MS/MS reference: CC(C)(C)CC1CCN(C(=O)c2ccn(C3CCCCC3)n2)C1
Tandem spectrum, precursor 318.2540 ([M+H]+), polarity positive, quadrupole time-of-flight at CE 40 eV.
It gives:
95.024 100
236.176 65
142.160 47
124.051 11
112.051 4
140.144 4
Ion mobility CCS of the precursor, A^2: 187.0
